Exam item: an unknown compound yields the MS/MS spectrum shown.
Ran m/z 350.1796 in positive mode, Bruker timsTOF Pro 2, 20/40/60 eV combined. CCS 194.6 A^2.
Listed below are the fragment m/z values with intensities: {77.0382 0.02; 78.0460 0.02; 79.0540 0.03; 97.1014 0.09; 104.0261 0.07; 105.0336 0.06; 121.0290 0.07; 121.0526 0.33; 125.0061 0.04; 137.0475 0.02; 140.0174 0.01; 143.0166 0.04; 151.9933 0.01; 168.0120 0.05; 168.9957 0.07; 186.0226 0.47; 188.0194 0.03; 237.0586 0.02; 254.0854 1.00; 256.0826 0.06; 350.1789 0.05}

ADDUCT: [M+H]+
FORMULA: C19H27NO3S
SMILES: CC1(NC(=O)c2ccc(S(=O)(=O)C3CCCC3)cc2)CCCCC1
